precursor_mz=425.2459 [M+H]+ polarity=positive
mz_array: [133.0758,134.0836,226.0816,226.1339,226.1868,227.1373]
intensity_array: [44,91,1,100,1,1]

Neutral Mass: 424.2375
Formula: C26H28N6
Precursor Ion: C26H29N6+
Fragments: 226.1339 C14H16N3+, 134.0836 C8H10N2+, 133.0758 C8H9N2+
Class: Pyridines and derivatives / 2-pyridylmethylamines
Groups: tertiary amine; pyridine
Smiles: c1ccc(CN(CCN(Cc2ccccn2)Cc2ccccn2)Cc2ccccn2)nc1
Name: TPEN
Instrument: Orbitrap ID-X
Collision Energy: NCE 30%
